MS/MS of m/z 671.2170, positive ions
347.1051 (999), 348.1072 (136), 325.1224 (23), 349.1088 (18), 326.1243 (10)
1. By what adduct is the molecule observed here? [2M+Na]+
2. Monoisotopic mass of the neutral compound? 324.1144
3. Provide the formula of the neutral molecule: C15H20N2O4S
4. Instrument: Bruker timsTOF Pro 2
5. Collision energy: 60 eV
6. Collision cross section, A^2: 266.9
